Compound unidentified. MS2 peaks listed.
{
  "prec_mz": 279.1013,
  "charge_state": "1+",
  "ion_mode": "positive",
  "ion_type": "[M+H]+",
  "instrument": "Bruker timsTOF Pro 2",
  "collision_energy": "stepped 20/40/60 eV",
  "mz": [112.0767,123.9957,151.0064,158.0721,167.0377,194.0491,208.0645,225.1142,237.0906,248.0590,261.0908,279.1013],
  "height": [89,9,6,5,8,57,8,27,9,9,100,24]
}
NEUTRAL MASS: 278.0934
FRAGMENTS: 261.0908 C13H14ClN4+; 248.0590 C12H11ClN3O+; 237.0906 C11H14ClN4+; 225.1142 C13H13N4+; 194.0491 C9H9ClN3+; 167.0377 C8H8ClN2+; 123.9957 C6H3ClN+; 112.0767 C6H10NO+
NEUTRAL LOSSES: H2O (water) to 261.0908; CH5N (methylamine) to 248.0590
FORMULA: C13H15ClN4O
RDBE: 8
SMILES: Cc1nc(N2CCC(=O)N(C)CC2)c(Cl)cc1C#N
